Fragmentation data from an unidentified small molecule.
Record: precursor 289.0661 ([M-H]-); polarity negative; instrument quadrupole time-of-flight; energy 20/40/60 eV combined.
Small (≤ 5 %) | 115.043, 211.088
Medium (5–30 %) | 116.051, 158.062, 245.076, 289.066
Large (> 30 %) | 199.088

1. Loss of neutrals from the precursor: CO2 (carbon dioxide) to 245.076
2. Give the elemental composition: C14H14N2O3S
3. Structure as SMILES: O=C(NC1(C(=O)O)CCSC1)c1ccc2[nH]ccc2c1
